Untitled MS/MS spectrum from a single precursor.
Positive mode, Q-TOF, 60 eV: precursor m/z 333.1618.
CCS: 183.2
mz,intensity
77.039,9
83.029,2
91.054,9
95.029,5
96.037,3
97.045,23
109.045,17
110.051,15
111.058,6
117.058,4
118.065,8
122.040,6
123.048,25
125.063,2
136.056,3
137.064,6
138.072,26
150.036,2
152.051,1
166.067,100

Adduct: [M+H]+
Formula: C18H21FN2O3
Groups: amide, alcohol, aniline nitrogen, benzene ring, aryl fluoride
Smiles: CCOc1ccc(NC(=O)c2ccc(N(C)C)cc2F)cc1CO
Name: 4-(dimethylamino)-N-[4-ethoxy-3-(hydroxymethyl)phenyl]-2-fluorobenzamide
